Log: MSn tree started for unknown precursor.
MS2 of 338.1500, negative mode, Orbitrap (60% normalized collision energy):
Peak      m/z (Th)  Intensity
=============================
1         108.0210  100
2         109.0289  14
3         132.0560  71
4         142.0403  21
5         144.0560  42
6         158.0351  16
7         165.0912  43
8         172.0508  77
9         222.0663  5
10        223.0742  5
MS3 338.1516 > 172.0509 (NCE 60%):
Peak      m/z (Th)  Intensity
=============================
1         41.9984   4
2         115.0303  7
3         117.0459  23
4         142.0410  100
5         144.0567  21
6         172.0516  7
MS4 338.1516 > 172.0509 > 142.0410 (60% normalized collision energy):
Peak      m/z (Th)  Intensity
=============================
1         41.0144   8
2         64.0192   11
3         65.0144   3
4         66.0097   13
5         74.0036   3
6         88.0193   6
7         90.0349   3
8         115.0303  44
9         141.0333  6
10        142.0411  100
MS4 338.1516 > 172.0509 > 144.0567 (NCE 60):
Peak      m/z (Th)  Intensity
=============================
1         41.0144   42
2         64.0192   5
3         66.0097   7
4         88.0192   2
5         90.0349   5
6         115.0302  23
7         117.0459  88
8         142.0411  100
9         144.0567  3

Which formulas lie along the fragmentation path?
C19H20N3O3- -(C10H14O2)-> C9H6N3O- -(CH2O)-> C8H4N3-
C19H20N3O3- -(C10H14O2)-> C9H6N3O- -(CO)-> C8H6N3-
Q: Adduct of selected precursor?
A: [M-H]-
Q: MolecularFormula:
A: C19H21N3O3
Q: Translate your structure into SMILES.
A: c1(OCCCC)cccc(OCC(=O)Nc2nc3ccccc3[nH]2)c1
